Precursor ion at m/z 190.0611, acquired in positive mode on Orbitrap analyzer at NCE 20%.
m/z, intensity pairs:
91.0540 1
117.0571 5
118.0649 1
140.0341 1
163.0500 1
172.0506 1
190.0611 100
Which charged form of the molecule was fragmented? [M+H]+. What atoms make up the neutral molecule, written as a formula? C9H7N3O2. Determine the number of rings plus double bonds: 8. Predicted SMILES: c1cc(-n2cccn2)ncc1C(=O)O.
